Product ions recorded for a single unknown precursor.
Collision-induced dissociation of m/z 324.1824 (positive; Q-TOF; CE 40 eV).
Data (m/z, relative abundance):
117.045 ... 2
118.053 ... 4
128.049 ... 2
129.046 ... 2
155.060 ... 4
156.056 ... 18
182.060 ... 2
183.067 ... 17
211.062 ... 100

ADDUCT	[M+H]+
FORMULA	C18H21N5O
SMILES	C(#N)c1cnn(-c2ccc(C(=O)N3CCCC3C(C)C)cc2)c1N
NAME	5-amino-1-{4-[2-(propan-2-yl)pyrrolidine-1-carbonyl]phenyl}-1H-pyrazole-4-carbonitrile
